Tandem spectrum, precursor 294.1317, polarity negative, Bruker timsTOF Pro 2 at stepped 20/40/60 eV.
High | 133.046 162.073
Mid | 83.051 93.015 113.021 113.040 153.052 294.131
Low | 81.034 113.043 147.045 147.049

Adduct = [M-H]-
Neutral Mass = 295.1384
Candidate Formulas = C11H17N7O3 (-1.1 ppm), C13H20F3NO3 (-1.9 ppm), C16H19F2NO2 (+2.0 ppm), C9H16F3N7O (+7.2 ppm); 21 CHNOPSFCl formulas within 10 ppm
Formula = C16H19F2NO2
Rdbe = 7
Smiles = O=C(NCC1(c2ccc(F)cc2F)CC1)C1(O)CCCC1
Name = N-{[1-(2,4-difluorophenyl)cyclopropyl]methyl}-1-hydroxycyclopentane-1-carboxamide
